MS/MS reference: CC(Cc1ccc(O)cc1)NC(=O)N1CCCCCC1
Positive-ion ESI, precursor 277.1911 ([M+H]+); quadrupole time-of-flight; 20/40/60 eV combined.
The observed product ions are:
# mz	Relative	ion
107.049	100	C7H7O+
126.092	82	C7H12NO+
277.192	66	C16H25N2O2+
100.112	50	C6H14N+
135.081	22	C9H11O+
77.039	15	C6H5+
98.097	11	C6H12N+
83.086	9	C6H11+
143.118	9	C7H15N2O+
79.054	6	C6H7+
Collision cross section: 163.9
